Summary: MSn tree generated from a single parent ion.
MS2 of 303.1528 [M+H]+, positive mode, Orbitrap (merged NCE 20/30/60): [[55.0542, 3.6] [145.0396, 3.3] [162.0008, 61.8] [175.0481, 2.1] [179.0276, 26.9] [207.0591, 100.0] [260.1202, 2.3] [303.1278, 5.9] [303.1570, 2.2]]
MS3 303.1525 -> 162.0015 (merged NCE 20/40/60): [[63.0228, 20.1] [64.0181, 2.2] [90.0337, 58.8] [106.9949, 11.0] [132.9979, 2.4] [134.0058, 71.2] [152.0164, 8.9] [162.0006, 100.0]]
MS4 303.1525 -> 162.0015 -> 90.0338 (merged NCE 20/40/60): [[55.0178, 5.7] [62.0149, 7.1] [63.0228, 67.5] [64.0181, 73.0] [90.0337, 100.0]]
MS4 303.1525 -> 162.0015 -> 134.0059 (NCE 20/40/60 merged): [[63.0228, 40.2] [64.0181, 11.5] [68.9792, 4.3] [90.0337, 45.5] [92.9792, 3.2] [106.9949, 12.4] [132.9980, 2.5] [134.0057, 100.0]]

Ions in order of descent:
C17H23N2OS+ -(C9H19N)-> C8H4NOS+ -(CO)-> C7H4NS+
formula	C17H22N2OS
smiles	CCSc1nc2ccccc2c(=O)n1C1CCC(C)CC1
